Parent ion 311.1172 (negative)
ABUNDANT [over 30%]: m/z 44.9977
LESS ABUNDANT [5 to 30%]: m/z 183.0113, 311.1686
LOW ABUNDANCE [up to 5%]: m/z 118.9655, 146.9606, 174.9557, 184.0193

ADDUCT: [M+HCOO]-
NEUTRAL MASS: 266.1186
CANDIDATE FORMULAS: C9H16F2N4O3 (-0.2 ppm), C11H22O5S (+0.8 ppm), C14H19ClN2O (+1.5 ppm), C12H15FN4O2 (+4.1 ppm), C12H24ClO2P (-4.7 ppm); 9 CHNOPSFCl formulas within 5 ppm
FORMULA: C14H19ClN2O
GROUPS: urea, benzene ring, aryl chloride
SMILES: O=C(NCCc1cccc(Cl)c1)NCC1CCC1
INSTRUMENT: Orbitrap ID-X
COLLISION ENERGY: stepped or merged NCE 15/20/45/60
